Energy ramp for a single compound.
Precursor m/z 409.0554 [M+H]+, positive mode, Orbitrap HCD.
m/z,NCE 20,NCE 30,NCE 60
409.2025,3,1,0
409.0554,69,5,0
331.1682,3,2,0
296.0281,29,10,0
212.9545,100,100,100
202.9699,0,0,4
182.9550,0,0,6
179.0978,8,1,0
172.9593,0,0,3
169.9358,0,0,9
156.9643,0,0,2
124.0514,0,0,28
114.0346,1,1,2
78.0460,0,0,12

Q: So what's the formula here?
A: C18H18BrFN2O3
Q: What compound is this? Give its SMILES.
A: COc1ccc(Br)c(C(=O)N2CCC(COc3ccc(F)cn3)C2)c1
